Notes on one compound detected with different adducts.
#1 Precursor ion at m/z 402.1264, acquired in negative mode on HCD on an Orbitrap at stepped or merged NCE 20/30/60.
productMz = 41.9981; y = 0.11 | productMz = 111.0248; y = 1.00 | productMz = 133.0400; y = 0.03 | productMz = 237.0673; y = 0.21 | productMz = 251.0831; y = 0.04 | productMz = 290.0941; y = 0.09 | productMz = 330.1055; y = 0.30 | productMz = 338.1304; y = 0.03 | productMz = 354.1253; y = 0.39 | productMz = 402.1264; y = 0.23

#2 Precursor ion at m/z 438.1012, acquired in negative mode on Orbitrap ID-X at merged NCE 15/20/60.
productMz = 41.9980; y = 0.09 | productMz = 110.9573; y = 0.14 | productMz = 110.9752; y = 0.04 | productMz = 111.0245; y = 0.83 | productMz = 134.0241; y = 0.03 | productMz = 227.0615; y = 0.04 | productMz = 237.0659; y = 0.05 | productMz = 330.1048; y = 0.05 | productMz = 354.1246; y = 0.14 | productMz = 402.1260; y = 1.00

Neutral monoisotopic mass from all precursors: 403.1337 from 402.1264 as [M-H]-; 403.1318 from 438.1012 as [M+Cl]-.
1. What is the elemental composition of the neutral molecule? C23H18FN3O3
2. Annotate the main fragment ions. from the [M+Cl]- precursor, 402.1260 C23H17FN3O3-, 354.1246 C22H16N3O2-, 41.9980 CNO-
3. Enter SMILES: CC(Oc1ccccc1F)C(=O)Nc1ccc(-c2nc(-c3ccccc3)no2)cc1
4. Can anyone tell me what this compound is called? 2-(2-fluorophenoxy)-N-[4-(3-phenyl-1,2,4-oxadiazol-5-yl)phenyl]propanamide
